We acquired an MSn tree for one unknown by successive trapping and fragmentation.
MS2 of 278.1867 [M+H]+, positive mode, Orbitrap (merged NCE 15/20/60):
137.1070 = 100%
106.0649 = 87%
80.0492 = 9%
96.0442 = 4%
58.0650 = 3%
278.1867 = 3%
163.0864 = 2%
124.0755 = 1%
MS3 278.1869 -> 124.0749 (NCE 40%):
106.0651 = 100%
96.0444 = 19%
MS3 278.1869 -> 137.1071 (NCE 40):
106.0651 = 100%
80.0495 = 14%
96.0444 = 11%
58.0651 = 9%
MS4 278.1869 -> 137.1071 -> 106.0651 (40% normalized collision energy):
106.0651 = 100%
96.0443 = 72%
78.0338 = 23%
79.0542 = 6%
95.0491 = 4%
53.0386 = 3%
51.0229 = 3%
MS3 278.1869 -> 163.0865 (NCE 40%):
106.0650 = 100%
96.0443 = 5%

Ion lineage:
C15H24N3O2+ -(C8H14N2O)-> C7H10NO+
C15H24N3O2+ -(C7H11NO2)-> C8H13N2+ -(CH5N)-> C7H8N+
C15H24N3O2+ -(C6H13NO)-> C9H11N2O+
{"formula": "C15H23N3O2", "smiles": "CC(c1ccccn1)N(C)C(=O)NCC1CCOCC1"}
